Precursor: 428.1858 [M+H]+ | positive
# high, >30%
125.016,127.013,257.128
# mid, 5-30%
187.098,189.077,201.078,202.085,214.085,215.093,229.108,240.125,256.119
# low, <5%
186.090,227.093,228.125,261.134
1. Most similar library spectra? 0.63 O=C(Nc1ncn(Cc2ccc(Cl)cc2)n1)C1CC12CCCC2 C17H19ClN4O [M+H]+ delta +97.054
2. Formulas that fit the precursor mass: C22H26ClN5O2 (+2.4 ppm), C17H26FN7O3S (-3.9 ppm), C17H27Cl2N9 (+4.4 ppm); 134 CHNOPSFCl formulas within 10 ppm
3. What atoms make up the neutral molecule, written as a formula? C22H26ClN5O2
4. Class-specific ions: 125.016 = chlorobenzyl
5. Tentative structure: CCOC(=O)c1cnc2c(c(C)nn2C)c1N1CCN(Cc2ccc(Cl)cc2)CC1
6. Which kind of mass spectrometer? Bruker timsTOF Pro 2
7. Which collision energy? 40 eV
8. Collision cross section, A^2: 202.8
